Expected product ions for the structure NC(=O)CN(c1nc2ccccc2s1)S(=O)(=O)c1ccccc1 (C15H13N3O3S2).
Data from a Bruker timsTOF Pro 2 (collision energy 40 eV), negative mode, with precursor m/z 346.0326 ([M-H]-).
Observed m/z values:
92.0503 327
117.0476 23
141.0012 27 C6H5O2S-
156.0126 999 C6H6NO2S-
181.0081 502
